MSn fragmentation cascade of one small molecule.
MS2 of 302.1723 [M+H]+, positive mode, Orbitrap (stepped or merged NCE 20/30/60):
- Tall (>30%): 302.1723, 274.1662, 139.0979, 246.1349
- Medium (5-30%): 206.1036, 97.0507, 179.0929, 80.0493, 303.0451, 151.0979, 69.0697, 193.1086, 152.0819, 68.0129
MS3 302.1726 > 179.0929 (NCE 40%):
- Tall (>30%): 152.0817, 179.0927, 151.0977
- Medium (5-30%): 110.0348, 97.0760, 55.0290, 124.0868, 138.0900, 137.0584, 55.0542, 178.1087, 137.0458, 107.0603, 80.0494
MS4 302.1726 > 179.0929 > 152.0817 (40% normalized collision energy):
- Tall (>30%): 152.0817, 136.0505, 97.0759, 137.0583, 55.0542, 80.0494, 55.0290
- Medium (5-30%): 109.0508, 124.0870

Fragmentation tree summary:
C14H20N7O+ -(C6H9N3)-> C8H11N4O+ -(CHN)-> C7H10N3O+
Formula	C14H19N7O
Smiles	CC1CN(C(=O)c2cn(CC3CCC3)nn2)c2ncnn2C1
